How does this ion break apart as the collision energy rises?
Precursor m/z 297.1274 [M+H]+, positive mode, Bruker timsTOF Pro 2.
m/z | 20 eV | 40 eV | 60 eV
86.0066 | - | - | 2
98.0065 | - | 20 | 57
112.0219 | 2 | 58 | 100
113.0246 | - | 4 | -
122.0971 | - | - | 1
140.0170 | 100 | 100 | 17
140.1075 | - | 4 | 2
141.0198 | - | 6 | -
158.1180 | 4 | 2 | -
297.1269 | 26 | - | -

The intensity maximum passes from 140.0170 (C6H6NOS+) at low energy to 112.0219 (C5H6NS+) at high energy.
Q: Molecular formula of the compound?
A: C14H20N2O3S
Q: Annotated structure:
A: O=C(O)CCC1CCCCN1C(=O)CCc1nccs1
